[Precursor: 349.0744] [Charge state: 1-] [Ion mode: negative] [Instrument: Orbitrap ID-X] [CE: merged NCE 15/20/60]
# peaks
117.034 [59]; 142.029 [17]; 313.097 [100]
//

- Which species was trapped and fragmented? [M+Cl]-
- Formulas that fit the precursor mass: C17H18ClF3 (+0.3 ppm), C20H14N2O2 (-1.7 ppm), C14H19ClF4O (-3.4 ppm), C11H22O8S (+4.6 ppm); 28 CHNOPSFCl formulas within 5 ppm
- Give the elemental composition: C20H14N2O2
- Fragmentation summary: 313.097 C20H13N2O2-; 142.029 C9H4NO-; 117.034 C8H5O-
- Mass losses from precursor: ClH (hydrogen chloride) to 313.097
- Give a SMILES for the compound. O=C(NN=Cc1cccc2ccccc12)c1cc2ccccc2o1
- Molecule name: N'-(1-naphthylmethylene)-1-benzofuran-2-carbohydrazide
